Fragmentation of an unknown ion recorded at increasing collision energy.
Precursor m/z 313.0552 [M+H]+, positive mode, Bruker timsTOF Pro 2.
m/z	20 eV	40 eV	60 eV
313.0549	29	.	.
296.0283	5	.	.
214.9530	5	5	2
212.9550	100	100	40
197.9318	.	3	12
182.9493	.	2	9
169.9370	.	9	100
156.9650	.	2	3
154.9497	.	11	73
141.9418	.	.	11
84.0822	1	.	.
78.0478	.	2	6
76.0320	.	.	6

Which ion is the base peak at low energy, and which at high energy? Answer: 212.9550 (C8H6BrO2+) and 169.9370 (C6H3BrO+), respectively.
Question: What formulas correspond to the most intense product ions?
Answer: 212.9550 C8H6BrO2+; 197.9318 C7H3BrO2+; 169.9370 C6H3BrO+; 154.9497 C6H4Br+; 141.9418 C5H3Br+
Question: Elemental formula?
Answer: C13H17BrN2O2
Question: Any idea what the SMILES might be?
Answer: COc1cc(Br)ccc1C(=O)N1CCC(N)CC1
Question: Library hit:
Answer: 1-(4-bromo-2-methoxybenzoyl)piperidin-4-amine
